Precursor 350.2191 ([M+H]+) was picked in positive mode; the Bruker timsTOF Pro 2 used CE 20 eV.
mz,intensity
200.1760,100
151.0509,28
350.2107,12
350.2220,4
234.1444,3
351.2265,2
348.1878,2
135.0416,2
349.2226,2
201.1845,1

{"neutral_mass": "349.2114", "formula": "C17H27N5O3", "fragments": "200.1760 C10H22N3O+, 151.0509 C7H7N2O2+", "smiles": "COc1cccc(NC(=O)N2CCOC(CN3CCN(C)CC3)C2)n1"}
